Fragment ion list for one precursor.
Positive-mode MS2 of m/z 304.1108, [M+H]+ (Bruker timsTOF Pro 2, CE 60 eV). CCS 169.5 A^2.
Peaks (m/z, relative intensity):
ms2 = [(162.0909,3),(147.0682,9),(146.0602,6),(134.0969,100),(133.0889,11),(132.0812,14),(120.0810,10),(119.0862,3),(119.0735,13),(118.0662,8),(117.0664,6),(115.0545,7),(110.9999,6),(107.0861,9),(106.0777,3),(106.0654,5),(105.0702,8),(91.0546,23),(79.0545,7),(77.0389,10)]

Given [M+H]+, one obtains M = 304.1108 - 1.0073 = 303.1035 Da.
44 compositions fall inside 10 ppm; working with C17H18ClNO2 (+3.0 ppm; RDBE 9).
Main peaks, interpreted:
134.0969 C9H12N+, loss of C8H7ClO2
133.0889 C9H11N+, loss of C8H8ClO2
132.0812 C9H10N+, loss of C8H9ClO2
120.0810 C8H10N+, loss of C9H9ClO2
119.0735 C8H9N+, loss of C9H10ClO2
91.0546 C7H7+, loss of C10H12ClNO2
77.0389 C6H5+, loss of C11H14ClNO2; phenyl
Fragment-to-structure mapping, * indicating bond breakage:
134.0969 *Nc1c(C)cc(C)cc1C
133.0889 *Nc1c(C)cc(C)cc1C
132.0812 *Nc1c(C)cc(C)cc1C
77.0389 *c1ccccc1*
What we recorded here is 2-(2-chlorophenoxy)-N-(2,4,6-trimethylphenyl)acetamide, with formula C17H18ClNO2 and SMILES Cc1cc(C)c(NC(=O)COc2ccccc2Cl)c(C)c1.
